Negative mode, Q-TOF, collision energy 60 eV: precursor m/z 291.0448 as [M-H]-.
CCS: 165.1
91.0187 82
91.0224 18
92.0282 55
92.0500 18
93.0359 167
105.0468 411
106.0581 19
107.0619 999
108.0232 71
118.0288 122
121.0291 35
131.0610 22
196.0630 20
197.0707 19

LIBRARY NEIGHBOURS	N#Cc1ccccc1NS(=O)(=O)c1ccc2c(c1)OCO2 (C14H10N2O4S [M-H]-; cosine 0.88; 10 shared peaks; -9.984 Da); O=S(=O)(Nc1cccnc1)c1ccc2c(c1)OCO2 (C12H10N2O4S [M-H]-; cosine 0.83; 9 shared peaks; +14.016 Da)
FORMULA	C13H12N2O4S
FRAGMENTS	107.0619 C6H7N2-; 105.0468 C6H5N2-; 93.0359 C6H5O-
SMILES	Cc1cncc(NS(=O)(=O)c2ccc3c(c2)OCO3)c1
NAME	N-(5-methylpyridin-3-yl)-1,3-dioxaindane-5-sulfonamide
